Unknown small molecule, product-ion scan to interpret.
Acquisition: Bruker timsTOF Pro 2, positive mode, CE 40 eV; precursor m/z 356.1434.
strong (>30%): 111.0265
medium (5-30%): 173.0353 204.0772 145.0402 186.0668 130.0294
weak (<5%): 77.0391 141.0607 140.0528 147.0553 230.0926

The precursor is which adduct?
[M+H]+
Neutral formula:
C19H21N3O2S
SMILES:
CC(c1cccs1)N(C)C(=O)c1nn(C(C)C)c(=O)c2ccccc12
